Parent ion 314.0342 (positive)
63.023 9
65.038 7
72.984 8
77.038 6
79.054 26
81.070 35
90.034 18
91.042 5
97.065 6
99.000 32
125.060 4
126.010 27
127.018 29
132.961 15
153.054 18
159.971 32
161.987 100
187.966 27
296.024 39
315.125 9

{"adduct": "[M+H]+", "formula": "C14H13Cl2NO3", "fragments": "296.024 C14H12Cl2NO2+; 187.966 C7H4Cl2NO+; 161.987 C6H6Cl2N+; 159.971 C6H4Cl2N+; 126.010 C6H5ClN+; 90.034 C6H4N+; 81.070 C6H9+; 79.054 C6H7+", "neutral_losses": "H2O (water) to 296.024", "groups": "carboxylic acid, amide, benzene ring, aryl chloride", "smiles": "O=C(O)C1CC=CCC1C(=O)Nc1cc(Cl)ccc1Cl", "instrument": "Orbitrap ID-X, MSn scans merged into one pseudo-MS2", "collision_energy": "merged NCE 15/20/40/60"}
